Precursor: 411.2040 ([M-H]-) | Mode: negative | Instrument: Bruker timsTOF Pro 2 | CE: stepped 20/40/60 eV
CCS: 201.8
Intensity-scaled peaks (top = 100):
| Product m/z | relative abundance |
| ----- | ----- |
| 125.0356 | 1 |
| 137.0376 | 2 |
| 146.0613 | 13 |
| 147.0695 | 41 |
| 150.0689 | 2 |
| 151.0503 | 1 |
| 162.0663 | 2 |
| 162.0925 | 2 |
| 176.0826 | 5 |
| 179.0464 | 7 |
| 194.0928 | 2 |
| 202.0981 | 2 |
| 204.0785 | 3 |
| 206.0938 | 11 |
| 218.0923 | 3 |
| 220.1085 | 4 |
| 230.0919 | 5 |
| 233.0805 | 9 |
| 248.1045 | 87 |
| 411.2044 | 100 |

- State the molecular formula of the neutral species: C22H28N4O4
- SMILES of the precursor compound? COc1ccc2c(c1)CCCN2C(=O)CCc1c(C)nc(N2CCOCC2)[nH]c1=O
